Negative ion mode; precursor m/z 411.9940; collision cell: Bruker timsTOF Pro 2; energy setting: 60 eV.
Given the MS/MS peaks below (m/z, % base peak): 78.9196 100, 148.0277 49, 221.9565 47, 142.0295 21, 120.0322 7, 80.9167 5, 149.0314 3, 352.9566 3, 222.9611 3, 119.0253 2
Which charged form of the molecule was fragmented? [M-H]-
Which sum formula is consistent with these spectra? C18H12BrN3O4
Q: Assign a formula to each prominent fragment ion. 221.9565 C9H5BrNO-, 148.0277 C7H4N2O2-, 142.0295 C9H4NO-, 78.9196 Br-
Structural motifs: amide, benzene ring, pyridine, aryl bromide
Structure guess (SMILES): Cn1c(=O)oc2cc(NC(=O)c3c(O)cnc4c(Br)cccc34)ccc21
